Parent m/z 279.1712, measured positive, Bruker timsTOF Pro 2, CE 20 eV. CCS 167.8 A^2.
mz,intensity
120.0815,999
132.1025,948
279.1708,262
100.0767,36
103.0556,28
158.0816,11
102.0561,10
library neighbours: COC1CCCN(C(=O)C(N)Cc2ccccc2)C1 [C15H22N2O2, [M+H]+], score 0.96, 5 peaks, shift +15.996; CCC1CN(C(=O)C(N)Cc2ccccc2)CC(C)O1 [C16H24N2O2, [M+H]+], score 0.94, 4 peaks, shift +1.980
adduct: [M+H]+
formula: C15H22N2O3
fragments: 132.1025 C6H14NO2+; 120.0815 C8H10N+; 100.0767 C5H10NO+
smiles: c1(CC(N)C(=O)N2CCOC(COC)C2)ccccc1
name: (2S)-2-amino-1-[2-(methoxymethyl)morpholin-4-yl]-3-phenylpropan-1-one
